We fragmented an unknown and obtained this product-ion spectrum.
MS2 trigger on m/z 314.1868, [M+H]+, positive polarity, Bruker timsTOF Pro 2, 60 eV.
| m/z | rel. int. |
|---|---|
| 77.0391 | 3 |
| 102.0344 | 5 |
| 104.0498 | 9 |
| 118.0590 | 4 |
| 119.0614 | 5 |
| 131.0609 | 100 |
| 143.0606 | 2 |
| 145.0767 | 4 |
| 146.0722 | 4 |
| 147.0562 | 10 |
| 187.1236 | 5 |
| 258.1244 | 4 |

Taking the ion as [M+H]+, the neutral mass is 314.1868 - 1.0073 = 313.1795 Da.
Even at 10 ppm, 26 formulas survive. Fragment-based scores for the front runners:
C18H23N3O2 +1.6 ppm, 98%
C11H20FN9O +6.5 ppm, 96%
C16H22F3N3 +9.4 ppm, 89%
C13H21F2N7 -10.0 ppm, 89%
Parsimony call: C18H23N3O2 (+1.6 ppm, RDBE 9) beats C11H20FN9O, which covers the fragments equally but needs more heteroatom kinds.
Explaining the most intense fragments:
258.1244 C14H16N3O2+, loss of C4H8
187.1236 C12H15N2+, loss of C6H9NO2
147.0562 C8H7N2O+, loss of C10H17NO
146.0722 C8H8N3+, loss of C10H16O2
145.0767 C9H9N2+, loss of C9H15NO2
131.0609 C8H7N2+, loss of C10H17NO2
119.0614 C7H7N2+, loss of C11H17NO2
104.0498 C7H6N+, loss of C11H18N2O2
102.0344 C7H4N+, loss of C11H20N2O2
Give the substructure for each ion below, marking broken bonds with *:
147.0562 *c1ccc(-c2noc(*)n2)cc1
What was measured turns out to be c1cc(N2CCCCC2)ccc1-c1noc(C2CCCCO2)n1, i.e. C18H23N3O2.
Chiral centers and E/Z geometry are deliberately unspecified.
